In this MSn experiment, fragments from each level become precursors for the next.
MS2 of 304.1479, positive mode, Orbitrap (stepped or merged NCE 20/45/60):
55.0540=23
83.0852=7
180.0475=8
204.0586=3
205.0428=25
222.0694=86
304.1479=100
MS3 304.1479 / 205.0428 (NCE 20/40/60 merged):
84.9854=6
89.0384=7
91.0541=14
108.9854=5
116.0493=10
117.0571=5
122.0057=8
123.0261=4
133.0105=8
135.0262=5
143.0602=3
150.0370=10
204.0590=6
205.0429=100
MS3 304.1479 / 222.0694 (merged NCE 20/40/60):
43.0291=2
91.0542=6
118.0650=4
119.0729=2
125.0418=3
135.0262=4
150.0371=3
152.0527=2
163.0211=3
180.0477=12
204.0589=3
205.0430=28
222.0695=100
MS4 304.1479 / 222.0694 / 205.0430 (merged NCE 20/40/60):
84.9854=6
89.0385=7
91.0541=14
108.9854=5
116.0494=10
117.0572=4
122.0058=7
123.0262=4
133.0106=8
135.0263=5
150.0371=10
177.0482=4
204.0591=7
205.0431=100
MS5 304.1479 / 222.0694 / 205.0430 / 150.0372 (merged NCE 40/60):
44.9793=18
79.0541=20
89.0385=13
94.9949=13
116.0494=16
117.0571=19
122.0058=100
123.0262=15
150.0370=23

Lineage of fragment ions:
C16H22N3OS+, minus C6H13N gives C10H9N2OS+
C16H22N3OS+, minus C6H10 gives C10H12N3OS+, minus H3N gives C10H9N2OS+, minus C2HNO gives C8H8NS+
ADDUCT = [M+H]+
FORMULA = C16H21N3OS
SMILES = O=c1[nH]c(NC2CCCCC2)nc2sc3c(c12)CCCC3
